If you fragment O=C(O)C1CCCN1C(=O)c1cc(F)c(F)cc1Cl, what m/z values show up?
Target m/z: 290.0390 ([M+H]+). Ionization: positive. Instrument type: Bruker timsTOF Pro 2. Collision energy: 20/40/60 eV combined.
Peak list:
244.034:23[C11H9ClF2NO+] 174.977:100[C7H2ClF2O+] 146.982:28[C6H2ClF2+] 112.013:5[C6H2F2+] 96.985:8
Ion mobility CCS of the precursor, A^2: 155.6
